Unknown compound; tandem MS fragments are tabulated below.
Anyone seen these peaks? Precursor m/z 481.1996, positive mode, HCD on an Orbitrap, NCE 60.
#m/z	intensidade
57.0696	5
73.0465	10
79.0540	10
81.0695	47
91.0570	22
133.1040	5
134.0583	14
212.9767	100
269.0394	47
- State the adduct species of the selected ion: [M+H]+
- How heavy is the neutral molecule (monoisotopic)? 480.1920
- Precursor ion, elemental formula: C22H38BrN4OSi+
- Assigned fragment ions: 269.0394 C10H14BrN4+, 212.9767 C6H6BrN4+, 81.0695 C6H9+, 79.0540 C6H7+, 73.0465 C3H9Si+
- State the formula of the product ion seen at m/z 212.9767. C6H6BrN4+
- To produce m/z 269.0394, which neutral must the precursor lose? C12H24OSi
- What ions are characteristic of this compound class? 57.0696 = butyl cation
- Neutral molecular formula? C22H37BrN4OSi
- Total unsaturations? 7
- Substructures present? aniline nitrogen; pyrimidine; aryl bromide
- Output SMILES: CCCCNc1ncc2c(Br)cn(C3CCC(O[Si](C)(C)C(C)(C)C)CC3)c2n1
